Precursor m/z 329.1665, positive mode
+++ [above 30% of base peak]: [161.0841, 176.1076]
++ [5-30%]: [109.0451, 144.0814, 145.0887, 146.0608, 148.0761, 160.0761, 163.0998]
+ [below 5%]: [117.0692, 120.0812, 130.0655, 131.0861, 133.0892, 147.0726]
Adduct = [M+H]+
Candidate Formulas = C13H29ClN2O3S (+1.5 ppm), C19H21FN2O2 (+1.6 ppm), C17H26FO3P (-3.5 ppm), C11H20N8O4 (-4.7 ppm), C14H30ClO4P (+6.7 ppm); 41 CHNOPSFCl formulas within 10 ppm
Formula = C19H21FN2O2
Fragments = 161.0841 C10H11NO+; 160.0761 C10H10NO+; 148.0761 C9H10NO+; 145.0887 C10H11N+; 109.0451 C7H6F+
Groups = amide; methoxy; aniline nitrogen; benzene ring; aryl fluoride
Smiles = N(CC(=O)NCc1ccc(F)cc1)c1c(OC)ccc2c1CCC2
Instrument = Bruker timsTOF Pro 2
Collision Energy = 40 eV
Ccs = 182.9
